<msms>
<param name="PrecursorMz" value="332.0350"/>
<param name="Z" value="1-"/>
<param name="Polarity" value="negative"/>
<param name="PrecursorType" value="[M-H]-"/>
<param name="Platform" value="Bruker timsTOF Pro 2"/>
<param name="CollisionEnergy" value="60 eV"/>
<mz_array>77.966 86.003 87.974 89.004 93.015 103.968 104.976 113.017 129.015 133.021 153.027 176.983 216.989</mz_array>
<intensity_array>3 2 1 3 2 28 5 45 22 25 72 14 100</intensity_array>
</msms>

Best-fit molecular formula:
C12H13F2N3O2S2
Canonical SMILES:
CC(C)(C)c1nsc(NS(=O)(=O)c2ccc(F)c(F)c2)n1
Identify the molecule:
N-(3-tert-butyl-1,2,4-thiadiazol-5-yl)-3,4-difluorobenzene-1-sulfonamide
